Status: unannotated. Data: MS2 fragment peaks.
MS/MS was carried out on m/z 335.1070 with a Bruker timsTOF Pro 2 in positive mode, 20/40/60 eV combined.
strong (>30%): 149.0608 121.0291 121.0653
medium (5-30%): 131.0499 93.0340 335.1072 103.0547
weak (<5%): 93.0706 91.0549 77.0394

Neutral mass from [M+H]+: 335.1070 - 1.0073 = 334.0997 Da.
formula_candidates=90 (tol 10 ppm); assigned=C16H18N2O4S; error=+3.0 ppm; rdbe=9
Fragment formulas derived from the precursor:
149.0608 C9H9O2+, loss of C7H10N2O2S
131.0499 C9H7O+, loss of C7H12N2O3S
121.0653 C8H9O+, loss of C8H10N2O3S
121.0291 C7H5O2+, loss of C9H14N2O2S
93.0340 C6H5O+, loss of C10H14N2O3S
Identified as CCOC(=O)c1csc(CNC(=O)c2ccccc2OCC)n1 (molecular formula C16H18N2O4S).
